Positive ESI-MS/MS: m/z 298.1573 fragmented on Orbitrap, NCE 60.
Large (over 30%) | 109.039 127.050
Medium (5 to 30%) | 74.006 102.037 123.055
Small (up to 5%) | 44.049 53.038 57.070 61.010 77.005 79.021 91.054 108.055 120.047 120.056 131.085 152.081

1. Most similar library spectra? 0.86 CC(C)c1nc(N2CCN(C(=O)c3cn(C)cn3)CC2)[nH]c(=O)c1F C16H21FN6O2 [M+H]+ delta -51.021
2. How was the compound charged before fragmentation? [M+H]+
3. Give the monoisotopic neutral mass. 297.1511
4. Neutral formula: C14H23N3O2S
5. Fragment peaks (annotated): 109.039 C5H5N2O+, 102.037 C4H8NS+, 74.006 C2H4NS+, 53.038 C4H5+
6. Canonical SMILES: CCC(CC)n1nc(C)cc1C(=O)N1CC[S+]([O-])CC1
